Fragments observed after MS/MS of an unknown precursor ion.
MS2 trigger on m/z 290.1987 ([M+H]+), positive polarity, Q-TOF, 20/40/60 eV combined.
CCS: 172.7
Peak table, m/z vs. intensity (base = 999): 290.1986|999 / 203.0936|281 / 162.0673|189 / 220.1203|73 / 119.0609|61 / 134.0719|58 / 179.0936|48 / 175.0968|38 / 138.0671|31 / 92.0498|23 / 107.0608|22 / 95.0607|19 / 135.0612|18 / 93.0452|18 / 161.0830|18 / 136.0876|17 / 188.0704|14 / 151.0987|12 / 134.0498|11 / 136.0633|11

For [M+H]+ the neutral molecule weighs 290.1987 - 1.0073 = 289.1914.
8 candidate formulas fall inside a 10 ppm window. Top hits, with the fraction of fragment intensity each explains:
C12H24FN5O2 +0.1 ppm, 4%
C15H23N5O +4.0 ppm, 93%
C15H31NS2 +5.6 ppm, 43%
C14H27NO5 +8.6 ppm, 4%
m/z 138.0671 fits C15H23N5O (as C6H8N3O+) and rules out C15H31NS2.
Fragment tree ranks C15H23N5O first (+4.0 ppm, RDBE 7).
Interpretation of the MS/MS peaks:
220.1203 C10H14N5O+, loss of C5H10
203.0936 C10H11N4O+, loss of C5H13N
175.0968 C9H11N4+, loss of C6H13NO
138.0671 C6H8N3O+, loss of C9H16N2
Putative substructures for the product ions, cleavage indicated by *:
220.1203 *NC(=O)c1c(C)nn(C)c1-n1ccnc1C
203.0936 *C(=O)c1c(C)nn(C)c1-n1ccnc1C
175.0968 *c1c(C)nn(C)c1-n1ccnc1C
138.0671 *NC(=O)c1c(C)nn(C)c1*
Result: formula C15H23N5O, SMILES CCC(CC)NC(=O)c1c(C)nn(C)c1-n1ccnc1C
